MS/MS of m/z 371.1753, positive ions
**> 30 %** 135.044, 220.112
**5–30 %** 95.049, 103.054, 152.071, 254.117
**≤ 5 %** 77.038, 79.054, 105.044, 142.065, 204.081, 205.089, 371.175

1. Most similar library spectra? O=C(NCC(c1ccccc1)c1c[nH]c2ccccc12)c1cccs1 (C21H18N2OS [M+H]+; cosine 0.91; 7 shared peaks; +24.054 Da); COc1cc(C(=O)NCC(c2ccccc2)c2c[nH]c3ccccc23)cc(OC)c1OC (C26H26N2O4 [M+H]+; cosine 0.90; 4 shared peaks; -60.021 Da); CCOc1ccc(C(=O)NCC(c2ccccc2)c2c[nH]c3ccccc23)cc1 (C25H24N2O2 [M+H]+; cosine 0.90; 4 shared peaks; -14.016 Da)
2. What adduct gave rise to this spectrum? [M+H]+
3. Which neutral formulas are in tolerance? C24H22N2O2 (-0.3 ppm), C15H24FN6O2P (-0.6 ppm), C14H20F2N8O2 (+0.8 ppm), C19H23ClN6 (+2.0 ppm), C11H24ClF5N6 (+2.5 ppm); 37 CHNOPSFCl formulas within 5 ppm
4. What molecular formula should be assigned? C24H22N2O2
5. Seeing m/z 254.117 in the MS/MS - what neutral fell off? C8H7N
6. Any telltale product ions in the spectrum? 135.044 = methylenedioxybenzyl or methoxybenzoyl; 77.038 = phenyl
7. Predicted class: Indoles and derivatives
8. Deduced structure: COc1ccccc1C(=O)NCC(c1ccccc1)c1c[nH]c2ccccc12
9. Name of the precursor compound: N-[2-(1H-indol-3-yl)-2-phenylethyl]-2-methoxybenzamide
10. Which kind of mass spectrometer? Orbitrap ID-X
11. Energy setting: NCE 20/30/60 merged
